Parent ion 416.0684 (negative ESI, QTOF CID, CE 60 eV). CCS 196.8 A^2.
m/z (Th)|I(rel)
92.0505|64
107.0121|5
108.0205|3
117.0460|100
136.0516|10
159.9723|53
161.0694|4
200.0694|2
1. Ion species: [M-H]-
2. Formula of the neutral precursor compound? C19H17Cl2N5O2
3. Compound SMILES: CCN(CC(=O)Nc1c(Cl)cccc1Cl)C(=O)c1cnn(-c2ccccc2)n1
